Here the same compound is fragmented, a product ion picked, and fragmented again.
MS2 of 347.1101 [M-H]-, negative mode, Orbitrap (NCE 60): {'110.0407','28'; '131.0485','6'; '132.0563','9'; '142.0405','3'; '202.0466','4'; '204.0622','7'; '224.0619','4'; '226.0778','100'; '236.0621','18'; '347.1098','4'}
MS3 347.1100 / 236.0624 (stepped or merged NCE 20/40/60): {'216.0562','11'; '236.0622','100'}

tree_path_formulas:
C20H13F2N4-, minus C6H6FN gives C14H7FN3-
Elemental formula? C20H14F2N4. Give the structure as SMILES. Fc1ccc(Nc2nc3ccccc3nc2Nc2ccc(F)cc2)cc1.
